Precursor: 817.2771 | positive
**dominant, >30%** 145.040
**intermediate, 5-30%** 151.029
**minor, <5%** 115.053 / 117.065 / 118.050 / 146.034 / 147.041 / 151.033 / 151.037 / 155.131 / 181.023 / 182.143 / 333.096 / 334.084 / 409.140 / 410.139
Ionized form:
[2M+H]+
Which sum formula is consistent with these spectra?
C22H21ClN4O2
Putative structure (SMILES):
O=C(c1ccc2[nH]cnc2c1)N1CCN(C(=O)C2(c3cccc(Cl)c3)CC2)CC1
Which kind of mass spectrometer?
Bruker timsTOF Pro 2
Collision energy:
60 eV
CCS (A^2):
277.8
